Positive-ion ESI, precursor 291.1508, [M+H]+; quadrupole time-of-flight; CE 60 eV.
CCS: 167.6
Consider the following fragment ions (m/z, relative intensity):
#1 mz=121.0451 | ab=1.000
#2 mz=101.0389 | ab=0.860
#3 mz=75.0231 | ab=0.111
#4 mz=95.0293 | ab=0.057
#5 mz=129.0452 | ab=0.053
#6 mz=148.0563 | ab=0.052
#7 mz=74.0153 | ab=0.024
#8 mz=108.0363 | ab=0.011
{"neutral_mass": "290.1431", "precursor_ion": "C16H20FN2O2+", "fragments": "129.0452 C8H5N2+; 95.0293 C6H4F+; 75.0231 C6H3+", "formula": "C16H19FN2O2", "rdbe": "8", "groups": "tertiary amine, benzene ring, morpholine, aryl fluoride", "smiles": "CC1(C)COCCN1Cc1coc(-c2ccc(F)cc2)n1"}
